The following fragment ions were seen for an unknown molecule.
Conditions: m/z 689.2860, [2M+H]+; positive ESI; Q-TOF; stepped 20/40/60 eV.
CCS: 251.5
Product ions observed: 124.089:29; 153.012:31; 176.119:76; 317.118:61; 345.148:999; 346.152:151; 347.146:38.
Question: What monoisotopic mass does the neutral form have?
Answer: 344.1404
Question: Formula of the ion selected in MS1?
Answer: C36H43Cl2N8O2+
Question: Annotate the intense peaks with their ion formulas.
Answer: 345.148 C18H22ClN4O+, 176.119 C10H14N3+, 153.012 C8H6ClO+
Question: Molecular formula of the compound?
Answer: C18H21ClN4O
Question: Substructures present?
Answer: amide, benzene ring, aryl chloride
Question: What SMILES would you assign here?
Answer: Cc1ccc(C(=O)NC2(c3nnc4n3CCCC4)CCC2)c(Cl)c1
